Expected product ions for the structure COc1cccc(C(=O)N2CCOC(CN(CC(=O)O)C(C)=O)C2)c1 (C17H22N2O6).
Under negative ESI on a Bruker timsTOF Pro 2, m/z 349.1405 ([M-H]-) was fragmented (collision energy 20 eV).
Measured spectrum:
     Ion m/z    Intensity
     72.0442           48
    151.0397           95
    194.0816           25
    275.1031           21
    305.1507           51
    307.1297          740
    317.1140           74
    349.1402          999
CCS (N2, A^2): 177.8
